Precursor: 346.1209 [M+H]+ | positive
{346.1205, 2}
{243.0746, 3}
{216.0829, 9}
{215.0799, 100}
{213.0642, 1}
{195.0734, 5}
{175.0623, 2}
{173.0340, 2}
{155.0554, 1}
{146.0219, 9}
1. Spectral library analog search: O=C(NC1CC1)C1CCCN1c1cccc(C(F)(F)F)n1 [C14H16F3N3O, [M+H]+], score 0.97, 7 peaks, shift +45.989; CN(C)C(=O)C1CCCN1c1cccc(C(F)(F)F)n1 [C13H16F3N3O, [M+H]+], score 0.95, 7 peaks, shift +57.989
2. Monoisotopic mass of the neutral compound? 345.1123
3. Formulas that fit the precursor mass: C17H16FN3O4 (+3.3 ppm), C15H18F3N3OS (+3.9 ppm), C14H20FN3O4S (-6.5 ppm), C12H14F3N7O2 (-7.2 ppm); 74 CHNOPSFCl formulas within 10 ppm
4. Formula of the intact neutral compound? C15H18F3N3OS
5. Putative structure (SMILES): O=C(C1CCCN1c1cccc(C(F)(F)F)n1)N1CCSCC1
6. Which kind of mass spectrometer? Bruker timsTOF Pro 2
7. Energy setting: 20/40/60 eV combined
8. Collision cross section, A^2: 170.8
